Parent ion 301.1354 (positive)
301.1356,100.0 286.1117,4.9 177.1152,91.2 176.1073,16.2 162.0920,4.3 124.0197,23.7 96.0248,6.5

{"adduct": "[M+H]+", "formula": "C17H17FN2O2", "neutral_losses": "CH3 (a methyl radical) to 286.1117", "smiles": "COc1ccc(C)c2c1N(C(=O)c1ccc(F)cn1)CCC2", "instrument": "Bruker timsTOF Pro 2", "collision_energy": "20 eV", "ccs": "164.3"}
